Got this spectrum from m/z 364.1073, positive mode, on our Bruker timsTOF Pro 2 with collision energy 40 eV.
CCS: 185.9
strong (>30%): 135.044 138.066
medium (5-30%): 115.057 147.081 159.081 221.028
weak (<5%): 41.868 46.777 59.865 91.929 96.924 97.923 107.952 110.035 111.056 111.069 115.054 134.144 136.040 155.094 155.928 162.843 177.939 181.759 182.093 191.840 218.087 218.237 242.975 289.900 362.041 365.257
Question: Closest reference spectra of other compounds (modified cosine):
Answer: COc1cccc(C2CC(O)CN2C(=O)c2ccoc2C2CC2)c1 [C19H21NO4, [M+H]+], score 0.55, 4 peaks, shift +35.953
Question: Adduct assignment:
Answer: [M+Na]+
Question: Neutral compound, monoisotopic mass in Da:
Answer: 341.1176
Question: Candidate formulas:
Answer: C18H16FN3O3 (+1.5 ppm), C10H21ClFN7OS (-5.9 ppm), C15H26Cl2FNS (+9.9 ppm), C10H17F2N5O6 (+9.9 ppm); 65 CHNOPSFCl formulas within 10 ppm
Question: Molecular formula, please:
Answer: C18H16FN3O3
Question: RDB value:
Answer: 12
Question: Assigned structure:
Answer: COc1ccccc1C(=O)NC(c1noc(C)n1)c1ccccc1F
Question: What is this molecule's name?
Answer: N-[(2-fluorophenyl)(5-methyl-1,2,4-oxadiazol-3-yl)methyl]-2-methoxybenzamide
